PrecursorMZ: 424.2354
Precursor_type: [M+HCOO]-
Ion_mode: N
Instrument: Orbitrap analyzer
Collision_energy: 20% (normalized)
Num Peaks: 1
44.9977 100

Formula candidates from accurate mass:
C22H29N5O (0.0 ppm), C18H34FNO6 (+0.5 ppm), C19H38FNOS2 (-1.8 ppm); 13 CHNOPSFCl formulas within 5 ppm
Formula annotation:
C22H29N5O
Tentative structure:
O=C(CC1CCc2ccccc2C1)N1CCC(c2nnc3n2CCNC3)CC1
